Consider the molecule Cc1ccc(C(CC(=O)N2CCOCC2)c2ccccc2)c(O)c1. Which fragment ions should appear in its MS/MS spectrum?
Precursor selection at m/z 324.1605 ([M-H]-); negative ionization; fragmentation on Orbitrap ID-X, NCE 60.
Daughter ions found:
strong (>30%): 59.013 209.096
medium (5-30%): 41.003 107.050 131.049 159.044 235.075 237.091
weak (<5%): 86.061 196.089 207.081
